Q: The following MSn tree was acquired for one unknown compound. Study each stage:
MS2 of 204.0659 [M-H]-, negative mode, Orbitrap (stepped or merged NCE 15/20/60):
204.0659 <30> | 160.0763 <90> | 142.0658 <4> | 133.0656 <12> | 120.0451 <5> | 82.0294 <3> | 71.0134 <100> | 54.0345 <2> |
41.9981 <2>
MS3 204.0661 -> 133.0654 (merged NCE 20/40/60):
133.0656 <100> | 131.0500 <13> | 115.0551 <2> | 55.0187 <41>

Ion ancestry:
C11H10NO3- -(C2HNO2)-> C9H9O-
1. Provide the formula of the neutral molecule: C11H11NO3
2. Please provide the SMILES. O=C(O)C1CCN1C(=O)c1ccccc1
